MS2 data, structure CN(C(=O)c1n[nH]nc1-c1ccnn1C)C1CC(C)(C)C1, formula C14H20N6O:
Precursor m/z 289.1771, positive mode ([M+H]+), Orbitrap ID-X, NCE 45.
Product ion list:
# +++ > 30 %
55.0540 [C4H7+]
# ++ 5–30 %
148.0502,176.0563,178.0859,180.0576,202.0608 [C8H6N6O+],207.0988 [C8H11N6O+]
